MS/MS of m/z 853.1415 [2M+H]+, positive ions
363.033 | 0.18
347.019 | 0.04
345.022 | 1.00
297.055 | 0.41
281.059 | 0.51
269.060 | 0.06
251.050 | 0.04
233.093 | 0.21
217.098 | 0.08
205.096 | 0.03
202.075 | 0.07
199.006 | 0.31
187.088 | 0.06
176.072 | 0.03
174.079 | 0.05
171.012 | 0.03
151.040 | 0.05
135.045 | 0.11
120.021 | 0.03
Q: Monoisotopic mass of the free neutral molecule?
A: 426.0668
Q: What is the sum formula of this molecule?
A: C16H18N4O6S2
Q: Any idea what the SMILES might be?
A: COc1cc(OC)c(S(=O)(=O)n2ccc(C)n2)cc1S(=O)(=O)n1ccc(C)n1
Q: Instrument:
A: Bruker timsTOF Pro 2
Q: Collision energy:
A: 60 eV
Q: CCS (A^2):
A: 259.8
